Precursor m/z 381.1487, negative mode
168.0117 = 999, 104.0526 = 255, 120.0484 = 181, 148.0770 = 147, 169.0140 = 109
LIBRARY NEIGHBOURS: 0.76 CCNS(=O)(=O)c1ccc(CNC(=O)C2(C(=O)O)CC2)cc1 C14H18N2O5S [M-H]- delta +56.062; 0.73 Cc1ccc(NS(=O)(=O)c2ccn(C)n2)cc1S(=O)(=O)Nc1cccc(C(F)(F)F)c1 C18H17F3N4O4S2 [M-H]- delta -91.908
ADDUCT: [M+HCOO]-
FORMULA: C17H24N2O3S
FRAGMENTS: 168.0117 C7H6NO2S-; 120.0484 C4H10NOS-; 104.0526 C4H10NS-
SMILES: CC(=O)NCc1ccc(S(=O)(=O)N2CC3(CCCCC3)C2)cc1
INSTRUMENT: Bruker timsTOF Pro 2
COLLISION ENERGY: 60 eV
CCS: 187.1
